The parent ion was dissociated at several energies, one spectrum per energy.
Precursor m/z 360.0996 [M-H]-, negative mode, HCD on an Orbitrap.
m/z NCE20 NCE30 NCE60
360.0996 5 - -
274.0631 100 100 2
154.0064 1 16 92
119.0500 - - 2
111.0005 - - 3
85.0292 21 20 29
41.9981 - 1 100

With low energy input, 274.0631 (C15H13ClNO2-) is the prominent product ion; with high energy input, 41.9981 (CNO-) is.
Fragments: 274.0631 C15H13ClNO2-; 154.0064 C7H5ClNO-; 85.0292 C4H5O2-; 41.9981 CNO-
Formula: C19H20ClNO4
Class: Benzenoids > Benzene and substituted derivatives > Phenoxyacetic acid derivatives
Smiles: CC(C)(Oc1ccc(CCNC(=O)c2ccc(Cl)cc2)cc1)C(=O)O
Name: bezafibrate
